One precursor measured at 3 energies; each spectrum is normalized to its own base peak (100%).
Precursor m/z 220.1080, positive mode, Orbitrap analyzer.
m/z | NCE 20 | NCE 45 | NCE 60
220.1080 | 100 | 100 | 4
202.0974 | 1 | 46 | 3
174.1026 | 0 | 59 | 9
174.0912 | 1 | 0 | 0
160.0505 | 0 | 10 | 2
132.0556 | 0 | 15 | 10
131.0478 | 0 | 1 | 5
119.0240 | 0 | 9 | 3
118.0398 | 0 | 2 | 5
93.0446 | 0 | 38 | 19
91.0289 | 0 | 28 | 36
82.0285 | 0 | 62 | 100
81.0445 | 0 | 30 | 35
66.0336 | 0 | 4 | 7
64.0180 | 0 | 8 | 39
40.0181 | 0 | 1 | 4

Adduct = [M+H]+
Fragments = 202.0974 C11H12N3O+, 174.1026 C10H12N3+, 132.0556 C7H6N3+
Formula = C11H13N3O2
Smiles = CC(C)Cc1nnc2c(C(=O)O)cccn12
